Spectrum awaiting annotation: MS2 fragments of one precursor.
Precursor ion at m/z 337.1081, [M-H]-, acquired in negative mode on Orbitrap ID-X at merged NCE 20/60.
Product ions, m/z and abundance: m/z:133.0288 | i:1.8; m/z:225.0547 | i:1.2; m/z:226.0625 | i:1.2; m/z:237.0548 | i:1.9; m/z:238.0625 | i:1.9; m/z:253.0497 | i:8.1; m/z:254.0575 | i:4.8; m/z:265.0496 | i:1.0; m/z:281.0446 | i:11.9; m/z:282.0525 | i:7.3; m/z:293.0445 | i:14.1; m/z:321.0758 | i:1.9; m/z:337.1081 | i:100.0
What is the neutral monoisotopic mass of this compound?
338.1154
Give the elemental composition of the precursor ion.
C20H17O5-
Note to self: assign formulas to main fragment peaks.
282.0525 C16H10O5-; 281.0446 C16H9O5-; 254.0575 C15H10O4-; 253.0497 C15H9O4-
Elemental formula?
C20H18O5
Sum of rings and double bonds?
12
NPClassifier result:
Shikimates and Phenylpropanoids / Isoflavonoids
Predicted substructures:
phenol; benzene ring; prenyl
Molecule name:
Wighteone
Molecular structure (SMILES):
CC(C)=CCc1c(O)cc2occ(-c3ccc(O)cc3)c(=O)c2c1O
